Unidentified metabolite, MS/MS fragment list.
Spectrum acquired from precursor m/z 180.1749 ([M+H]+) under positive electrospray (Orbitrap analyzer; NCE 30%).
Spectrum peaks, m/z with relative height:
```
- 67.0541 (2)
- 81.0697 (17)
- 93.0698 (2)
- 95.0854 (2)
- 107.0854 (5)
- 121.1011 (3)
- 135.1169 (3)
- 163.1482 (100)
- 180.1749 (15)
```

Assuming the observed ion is [M+H]+, M is 180.1749 - 1.0073 = 179.1676 Da.
Tolerance 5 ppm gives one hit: C12H21N, mass error +1.2 ppm, RDBE 3.
How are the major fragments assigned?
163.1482 C12H19+, loss of ammonia (H3N)
121.1011 C9H13+, loss of C3H9N
107.0854 C8H11+, loss of C4H11N
81.0697 C6H9+, loss of C6H13N
Substructures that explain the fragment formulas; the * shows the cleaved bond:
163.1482 *C(C)C12CC3CC(CC(C3)C1)C2
Thus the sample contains rimantadine (C12H21N), drawn as CC(N)C12CC3CC(CC(C3)C1)C2.
Ontology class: Organonitrogen compounds / Amines
